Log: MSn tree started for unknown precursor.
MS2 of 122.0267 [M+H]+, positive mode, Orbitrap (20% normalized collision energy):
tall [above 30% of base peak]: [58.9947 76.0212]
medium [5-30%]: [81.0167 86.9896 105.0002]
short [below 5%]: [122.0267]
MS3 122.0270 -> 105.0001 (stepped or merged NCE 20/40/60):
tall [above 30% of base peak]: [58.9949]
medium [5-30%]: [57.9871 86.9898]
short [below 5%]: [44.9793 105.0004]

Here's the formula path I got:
C3H8NO2S+ -(H3N)-> C3H5O2S+
Formula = C3H7NO2S
Class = Amino acids, peptides, and analogues
Smiles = NC(CS)C(=O)O
Name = L-cysteine
Reported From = Homo sapiens, Escherichia coli, Spinacia oleracea and others
